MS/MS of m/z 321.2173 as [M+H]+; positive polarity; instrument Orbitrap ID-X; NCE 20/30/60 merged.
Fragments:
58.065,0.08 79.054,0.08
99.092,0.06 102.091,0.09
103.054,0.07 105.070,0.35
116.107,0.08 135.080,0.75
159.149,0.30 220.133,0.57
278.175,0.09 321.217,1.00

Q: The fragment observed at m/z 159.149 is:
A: C8H19N2O+
Q: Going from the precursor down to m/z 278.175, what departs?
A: C2H5N
Q: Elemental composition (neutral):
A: C18H28N2O3
Q: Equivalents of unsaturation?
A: 6
Q: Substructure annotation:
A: amide; methoxy; tertiary amine; benzene ring
Q: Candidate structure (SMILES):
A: C(COC)N1CCCN(C(=O)C(C)c2cccc(OC)c2)CC1
